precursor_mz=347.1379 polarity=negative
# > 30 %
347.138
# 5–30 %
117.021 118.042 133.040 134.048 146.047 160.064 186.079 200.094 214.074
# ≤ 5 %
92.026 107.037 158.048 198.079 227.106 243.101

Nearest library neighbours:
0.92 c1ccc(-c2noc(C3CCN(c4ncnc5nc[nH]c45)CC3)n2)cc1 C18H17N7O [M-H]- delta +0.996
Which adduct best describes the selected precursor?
[M-H]-
Elemental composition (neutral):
C17H16N8O
Major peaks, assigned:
200.094 C10H10N5-; 186.079 C9H8N5-; 160.064 C7H6N5-; 146.047 C6H4N5-; 134.048 C5H4N5-; 133.040 C7H5N2O-; 118.042 C6H4N3-; 117.021 C5HN4-
Marker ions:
134.048 = deprotonated adenine
Number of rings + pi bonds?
14
Propose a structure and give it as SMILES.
c1ccc(-c2noc(C3CCN(c4ncnc5nc[nH]c45)CC3)n2)nc1
Instrument:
Bruker timsTOF Pro 2
Energy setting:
20/40/60 eV combined
CCS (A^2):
192.6
